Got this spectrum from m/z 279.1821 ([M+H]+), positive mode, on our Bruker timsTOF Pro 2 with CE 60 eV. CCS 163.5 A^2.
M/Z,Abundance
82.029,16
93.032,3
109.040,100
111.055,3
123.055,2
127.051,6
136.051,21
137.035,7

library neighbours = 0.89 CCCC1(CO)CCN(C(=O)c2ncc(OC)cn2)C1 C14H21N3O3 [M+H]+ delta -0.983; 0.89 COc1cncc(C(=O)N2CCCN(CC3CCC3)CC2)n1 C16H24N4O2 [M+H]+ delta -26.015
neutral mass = 278.1743
candidate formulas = C14H22N4O2 (+2.0 ppm), C11H23FN4O3 (-2.1 ppm), C9H23ClN8 (+5.0 ppm), C13H26O6 (+6.8 ppm); 7 CHNOPSFCl formulas within 10 ppm
formula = C14H22N4O2
fragments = 136.051 C6H6N3O+; 109.040 C5H5N2O+; 82.029 C4H4NO+
groups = amide, methoxy, tertiary amine, pyrimidine
smiles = CCC1CN(C)CCCN1C(=O)c1ncc(OC)cn1
